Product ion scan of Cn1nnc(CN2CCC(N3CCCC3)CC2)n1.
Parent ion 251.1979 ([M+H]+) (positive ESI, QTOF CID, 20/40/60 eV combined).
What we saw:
**tall (over 30%)** 84.0811 [C5H10N+], 180.1251 [C8H14N5+], 251.1982 [C12H23N6+]
**medium (5 to 30%)** 69.0451, 70.0654 [C4H8N+], 96.0814 [C6H10N+], 110.0974 [C7H12N+], 126.0785 [C4H8N5+], 152.1190, 167.1547 [C10H19N2+]
**short (up to 5%)** 98.0974 [C6H12N+], 108.0808 [C7H10N+], 124.1128 [C8H14N+]
Ion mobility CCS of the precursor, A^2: 153.3
